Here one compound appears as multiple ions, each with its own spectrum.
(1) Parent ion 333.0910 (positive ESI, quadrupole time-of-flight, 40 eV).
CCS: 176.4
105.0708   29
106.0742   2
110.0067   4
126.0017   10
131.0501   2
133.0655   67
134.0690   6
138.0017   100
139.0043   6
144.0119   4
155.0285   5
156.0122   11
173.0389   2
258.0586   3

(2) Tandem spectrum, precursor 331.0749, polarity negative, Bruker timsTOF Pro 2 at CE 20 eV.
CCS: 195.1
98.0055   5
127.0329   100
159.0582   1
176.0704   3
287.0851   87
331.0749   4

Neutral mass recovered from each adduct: 332.0837 from 333.0910 as [M+H]+; 332.0822 from 331.0749 as [M-H]-.
FORMULA: C16H16N2O4S
FRAGMENTS: from the [M-H]- precursor, 287.0851 C15H15N2O2S-, 176.0704 C10H10NO2-, 127.0329 C5H7N2S-, 98.0055 C4H4NS-
SMILES: O=C(O)c1csc(CCNC(=O)C2CCOc3ccccc32)n1
NAME: 2-{2-[(3,4-dihydro-2H-1-benzopyran-4-yl)formamido]ethyl}-1,3-thiazole-4-carboxylic acid
